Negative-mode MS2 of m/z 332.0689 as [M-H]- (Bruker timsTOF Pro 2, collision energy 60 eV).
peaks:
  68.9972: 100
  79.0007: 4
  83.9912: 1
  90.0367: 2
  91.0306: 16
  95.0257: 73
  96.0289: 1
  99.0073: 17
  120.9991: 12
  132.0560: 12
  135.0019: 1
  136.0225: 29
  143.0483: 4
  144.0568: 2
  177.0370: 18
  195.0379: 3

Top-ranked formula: C13H14F3N3O2S. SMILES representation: Cn1cccc1-c1csc(NC(=O)CCOCC(F)(F)F)n1.
